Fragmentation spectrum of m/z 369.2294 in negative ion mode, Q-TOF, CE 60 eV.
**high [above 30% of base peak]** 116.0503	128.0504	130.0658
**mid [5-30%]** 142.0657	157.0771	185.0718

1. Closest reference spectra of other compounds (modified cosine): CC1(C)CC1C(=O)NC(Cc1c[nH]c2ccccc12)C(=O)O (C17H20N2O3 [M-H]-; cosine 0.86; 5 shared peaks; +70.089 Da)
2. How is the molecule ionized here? [M-H]-
3. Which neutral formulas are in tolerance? C21H30N4O2 (-0.5 ppm), C14H35FN6S2 (+4.9 ppm), C15H35ClN4O4 (+5.4 ppm), C18H34N4O2S (-9.6 ppm); 35 CHNOPSFCl formulas within 10 ppm
4. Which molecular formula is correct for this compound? C21H30N4O2
5. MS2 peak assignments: 185.0718 C11H9N2O-, 142.0657 C10H8N-, 130.0658 C9H8N-, 128.0504 C9H6N-, 116.0503 C8H6N-
6. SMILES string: O=C(NCCc1c[nH]c2ccccc12)N1CCCC(CN2CCOCC2)C1
